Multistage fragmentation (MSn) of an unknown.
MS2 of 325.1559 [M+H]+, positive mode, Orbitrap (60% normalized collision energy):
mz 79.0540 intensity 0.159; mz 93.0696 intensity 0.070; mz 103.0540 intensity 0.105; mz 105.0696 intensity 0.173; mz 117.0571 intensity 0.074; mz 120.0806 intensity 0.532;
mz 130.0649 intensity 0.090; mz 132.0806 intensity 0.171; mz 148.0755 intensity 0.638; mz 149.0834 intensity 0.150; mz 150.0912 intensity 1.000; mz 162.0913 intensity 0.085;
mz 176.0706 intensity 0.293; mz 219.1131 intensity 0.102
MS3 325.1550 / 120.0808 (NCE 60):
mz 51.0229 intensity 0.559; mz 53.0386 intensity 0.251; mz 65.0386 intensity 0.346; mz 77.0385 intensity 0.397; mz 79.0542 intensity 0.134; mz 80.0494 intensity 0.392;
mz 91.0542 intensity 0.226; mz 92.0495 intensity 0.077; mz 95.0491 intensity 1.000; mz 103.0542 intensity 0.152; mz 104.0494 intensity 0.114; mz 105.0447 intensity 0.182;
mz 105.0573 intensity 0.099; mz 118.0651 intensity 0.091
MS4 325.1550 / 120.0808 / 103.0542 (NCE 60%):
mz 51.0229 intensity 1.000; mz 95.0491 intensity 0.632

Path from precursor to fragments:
C19H21N2O3+, minus C11H11NO3 gives C8H10N+, minus H3N gives C8H7+
formula: C19H20N2O3
smiles: O=C(c1cc(=O)[nH]c2c1CCCC2)N1CCOc2ccccc2C1
